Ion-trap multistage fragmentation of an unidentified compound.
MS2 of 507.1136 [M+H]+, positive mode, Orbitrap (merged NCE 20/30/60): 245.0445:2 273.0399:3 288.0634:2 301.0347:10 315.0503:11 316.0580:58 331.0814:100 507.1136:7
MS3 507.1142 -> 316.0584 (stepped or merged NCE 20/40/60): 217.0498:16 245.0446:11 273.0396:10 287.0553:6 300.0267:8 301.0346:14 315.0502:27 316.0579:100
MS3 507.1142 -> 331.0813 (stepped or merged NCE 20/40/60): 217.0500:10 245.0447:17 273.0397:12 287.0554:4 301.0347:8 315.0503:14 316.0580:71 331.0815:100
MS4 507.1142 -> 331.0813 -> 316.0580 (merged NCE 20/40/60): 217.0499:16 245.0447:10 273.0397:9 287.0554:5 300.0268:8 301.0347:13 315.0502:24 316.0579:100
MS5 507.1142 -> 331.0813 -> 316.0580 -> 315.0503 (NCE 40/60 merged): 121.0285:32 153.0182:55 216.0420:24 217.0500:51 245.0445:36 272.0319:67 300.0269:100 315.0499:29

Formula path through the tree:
C23H23O13+ -(C7H11O6)-> C16H12O7+
C23H23O13+ -(C6H8O6)-> C17H15O7+ -(CH3)-> C16H12O7+ -(H)-> C16H11O7+
Anyone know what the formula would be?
C23H22O13
Structure, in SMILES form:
COc1cc(-c2oc3cc(OC4OC(C(=O)O)C(O)C(O)C4O)cc(O)c3c(=O)c2OC)ccc1O
